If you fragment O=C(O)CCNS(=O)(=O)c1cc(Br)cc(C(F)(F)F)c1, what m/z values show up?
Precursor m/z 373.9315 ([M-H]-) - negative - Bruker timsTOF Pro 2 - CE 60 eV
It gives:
```
- 77.965|9
- 78.918|100
- 98.002|2
- 118.010|6
- 138.016|2
- 158.023|5
- 237.948|9
- 301.909|9
```
CCS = 164.7
